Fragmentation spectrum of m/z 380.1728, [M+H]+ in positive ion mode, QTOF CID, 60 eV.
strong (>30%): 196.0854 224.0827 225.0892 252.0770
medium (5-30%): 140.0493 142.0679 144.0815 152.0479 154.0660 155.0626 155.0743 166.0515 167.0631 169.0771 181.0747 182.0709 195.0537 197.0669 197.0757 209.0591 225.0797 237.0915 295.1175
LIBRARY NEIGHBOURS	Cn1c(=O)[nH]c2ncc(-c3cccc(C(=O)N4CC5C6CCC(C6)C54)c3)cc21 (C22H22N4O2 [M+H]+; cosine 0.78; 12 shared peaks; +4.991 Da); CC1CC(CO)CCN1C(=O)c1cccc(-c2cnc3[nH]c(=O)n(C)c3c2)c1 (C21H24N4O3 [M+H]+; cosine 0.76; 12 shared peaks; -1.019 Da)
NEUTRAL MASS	379.1644
CANDIDATE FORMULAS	C20H21N5O3 (+2.9 ppm), C11H26N9O2PS (-3.3 ppm), C14H29ClF3N3OS (-4.4 ppm), C12H25N7O5S (+4.6 ppm), C12H20F3N9O2 (-9.7 ppm); 76 CHNOPSFCl formulas within 10 ppm
FORMULA	C20H21N5O3
FRAGMENTS	252.0770 C14H10N3O2+; 224.0827 C13H10N3O+; 154.0660 C11H8N+
RDBE	13
GROUPS	amide, lactam, benzene ring, pyridine, piperazine, imidazole
SMILES	CCC1C(=O)NCCN1C(=O)c1cccc(-c2cnc3[nH]c(=O)n(C)c3c2)c1
NAME	3-ethyl-4-(3-{1-methyl-2-oxo-1H,2H,3H-imidazo[4,5-b]pyridin-6-yl}benzoyl)piperazin-2-one
